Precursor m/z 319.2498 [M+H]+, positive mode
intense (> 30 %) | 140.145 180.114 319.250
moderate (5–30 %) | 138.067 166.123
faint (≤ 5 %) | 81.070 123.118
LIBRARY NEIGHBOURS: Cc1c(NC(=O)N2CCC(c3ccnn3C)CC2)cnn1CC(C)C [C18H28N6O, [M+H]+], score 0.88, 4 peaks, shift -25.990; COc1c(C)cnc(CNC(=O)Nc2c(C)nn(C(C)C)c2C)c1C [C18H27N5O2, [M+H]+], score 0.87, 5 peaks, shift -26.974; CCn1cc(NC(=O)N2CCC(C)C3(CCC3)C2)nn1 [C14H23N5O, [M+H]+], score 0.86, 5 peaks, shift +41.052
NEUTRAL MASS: 318.2420
CANDIDATE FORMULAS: C18H30N4O (+1.8 ppm), C17H35ClN2O (-4.0 ppm), C17H34O5 (+6.0 ppm), C11H27FN10 (+6.6 ppm), C15H34N4OS (-8.8 ppm); 8 CHNOPSFCl formulas within 10 ppm
FORMULA: C18H30N4O
FRAGMENTS: 180.114 C9H14N3O+; 166.123 C10H16NO+; 140.145 C9H18N+
GROUPS: urea, pyrrolidine, pyrazole
SMILES: CC1CC2CCCCC2N1C(=O)NCCc1ccn(C(C)C)n1
NAME: 2-methyl-N-{2-[1-(propan-2-yl)-1H-pyrazol-3-yl]ethyl}-octahydro-1H-indole-1-carboxamide
INSTRUMENT: Bruker timsTOF Pro 2
COLLISION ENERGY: 20 eV
CCS: 180.5
